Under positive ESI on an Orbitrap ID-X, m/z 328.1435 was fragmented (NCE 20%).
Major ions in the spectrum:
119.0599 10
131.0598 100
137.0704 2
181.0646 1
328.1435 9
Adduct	[M+H]+
Neutral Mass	327.1372
Formula	C21H17N3O
Fragments	131.0598 C8H7N2+, 119.0599 C7H7N2+
Smiles	O=C(NCc1cnn2ccccc12)c1ccc(-c2ccccc2)cc1
